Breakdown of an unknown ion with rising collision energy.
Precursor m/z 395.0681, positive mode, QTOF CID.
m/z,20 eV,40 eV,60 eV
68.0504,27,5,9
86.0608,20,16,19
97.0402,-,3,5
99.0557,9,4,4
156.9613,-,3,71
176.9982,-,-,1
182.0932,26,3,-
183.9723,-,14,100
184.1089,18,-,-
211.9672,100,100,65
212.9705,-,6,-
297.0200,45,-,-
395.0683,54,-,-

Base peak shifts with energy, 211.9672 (C9H4Cl2NO+) first, then 183.9723 (C8H4Cl2N+) at the top of the ramp.
Q: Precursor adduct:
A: [M+H]+
Q: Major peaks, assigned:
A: 297.0200 C13H11Cl2N2O2+, 211.9672 C9H4Cl2NO+, 184.1089 C8H14N3O2+, 183.9723 C8H4Cl2N+, 182.0932 C8H12N3O2+, 86.0608 C4H8NO+, 68.0504 C4H6N+
Q: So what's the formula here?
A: C17H16Cl2N4O3
Q: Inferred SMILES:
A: CCc1nnc(C2CC(O)CN2C(=O)c2[nH]c3ccc(Cl)cc3c2Cl)o1
